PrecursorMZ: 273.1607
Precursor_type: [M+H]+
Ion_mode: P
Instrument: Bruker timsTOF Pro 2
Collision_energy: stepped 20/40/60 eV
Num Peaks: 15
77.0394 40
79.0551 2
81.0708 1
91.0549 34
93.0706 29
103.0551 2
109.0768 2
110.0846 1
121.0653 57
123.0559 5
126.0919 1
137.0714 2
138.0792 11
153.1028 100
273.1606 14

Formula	C16H20N2O2
Smiles	C(C)(C)(C)c1cc(=O)n(Cc2ccc(CO)cc2)cn1
Name	6-tert-butyl-3-{[4-(hydroxymethyl)phenyl]methyl}-3,4-dihydropyrimidin-4-one
